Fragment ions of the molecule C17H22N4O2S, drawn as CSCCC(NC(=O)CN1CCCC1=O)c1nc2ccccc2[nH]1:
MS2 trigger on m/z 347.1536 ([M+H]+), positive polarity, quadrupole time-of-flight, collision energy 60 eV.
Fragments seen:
69.0351 | 3
70.0667 | 10
92.0505 | 5
98.0611 | 72
104.0503 | 3
119.0614 | 16
129.0463 | 6
130.0658 | 7
131.0611 | 8
145.0769 | 52
156.0690 | 9
157.0766 | 100
